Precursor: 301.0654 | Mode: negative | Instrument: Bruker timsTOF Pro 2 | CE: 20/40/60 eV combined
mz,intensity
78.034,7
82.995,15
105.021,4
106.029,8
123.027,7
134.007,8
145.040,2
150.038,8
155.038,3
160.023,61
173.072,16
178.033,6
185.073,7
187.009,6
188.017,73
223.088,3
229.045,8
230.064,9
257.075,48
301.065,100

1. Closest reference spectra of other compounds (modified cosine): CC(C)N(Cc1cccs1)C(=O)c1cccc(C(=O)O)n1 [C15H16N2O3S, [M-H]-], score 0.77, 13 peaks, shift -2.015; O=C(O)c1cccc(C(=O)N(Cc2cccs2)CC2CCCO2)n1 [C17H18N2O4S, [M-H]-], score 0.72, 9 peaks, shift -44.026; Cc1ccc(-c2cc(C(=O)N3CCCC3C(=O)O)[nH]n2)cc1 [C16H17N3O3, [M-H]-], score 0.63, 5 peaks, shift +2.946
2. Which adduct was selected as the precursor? [M-H]-
3. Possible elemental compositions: C15H14N2O3S (+0.5 ppm), C10H17F2O6P (-1.3 ppm), C8H20ClN4O2PS (-2.1 ppm), C12H15ClF4O2 (+10.0 ppm); 60 CHNOPSFCl formulas within 10 ppm
4. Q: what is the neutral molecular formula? C15H14N2O3S
5. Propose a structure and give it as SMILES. O=C(O)c1cccc(C(=O)N2CCCC2c2cccs2)n1
